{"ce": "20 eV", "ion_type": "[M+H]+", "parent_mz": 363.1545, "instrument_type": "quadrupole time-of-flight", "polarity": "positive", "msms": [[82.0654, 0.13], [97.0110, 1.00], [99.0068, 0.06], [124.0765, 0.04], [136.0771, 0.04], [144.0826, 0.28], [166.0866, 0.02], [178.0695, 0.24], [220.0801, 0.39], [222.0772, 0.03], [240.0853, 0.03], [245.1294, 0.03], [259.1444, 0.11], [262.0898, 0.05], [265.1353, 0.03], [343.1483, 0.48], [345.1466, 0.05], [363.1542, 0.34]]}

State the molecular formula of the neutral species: C19H23FN2O2S
Putative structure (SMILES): COc1ccc(N(Cc2cccs2)C(=O)CC2CCNCC2F)cc1
